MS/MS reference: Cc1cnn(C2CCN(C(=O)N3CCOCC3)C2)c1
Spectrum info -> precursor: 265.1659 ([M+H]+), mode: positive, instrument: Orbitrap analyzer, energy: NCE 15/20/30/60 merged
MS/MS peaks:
major (above 30% of base peak)	178.097 / 265.166
moderate (5-30%)	41.038 / 42.034 / 70.028 / 83.060 / 95.060 / 135.092
